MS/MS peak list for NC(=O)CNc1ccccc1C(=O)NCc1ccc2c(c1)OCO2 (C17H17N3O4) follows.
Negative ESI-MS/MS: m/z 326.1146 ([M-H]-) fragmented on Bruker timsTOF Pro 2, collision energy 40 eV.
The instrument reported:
[77.040 | 11 "C6H5-"; 92.050 | 7 "C6H6N-"; 102.034 | 6 "C7H4N-"; 104.051 | 10 "C7H6N-"; 120.045 | 11 "C7H6NO-"; 121.029 | 6 "C7H5O2-"; 131.037 | 13; 131.061 | 12 "C8H7N2-"; 132.046 | 100 "C8H6NO-"; 145.040 | 37 "C8H5N2O-"; 148.040 | 15 "C8H6NO2-"; 157.041 | 17 "C9H5N2O-"; 158.023 | 9 "C9H4NO2-"; 175.052 | 8 "C9H7N2O2-"; 249.068 | 19 "C15H9N2O2-"; 251.083 | 10 "C15H11N2O2-"; 261.068 | 6 "C16H9N2O2-"; 269.093 | 13 "C15H13N2O3-"; 277.062 | 18 "C16H9N2O3-"; 279.079 | 11 "C16H11N2O3-"]
